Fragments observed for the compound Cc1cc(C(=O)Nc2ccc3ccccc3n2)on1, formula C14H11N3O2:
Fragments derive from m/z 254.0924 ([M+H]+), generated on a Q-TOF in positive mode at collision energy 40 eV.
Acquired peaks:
TALL [30-100%]	82.0296 [C4H4NO+] 128.0500 [C9H6N+]
MEDIUM [5-30%]	101.0390 145.0765 [C9H9N2+] 155.0610 [C10H7N2+] 157.0765 171.0558 [C10H7N2O+]
SHORT [0-5%]	146.0608
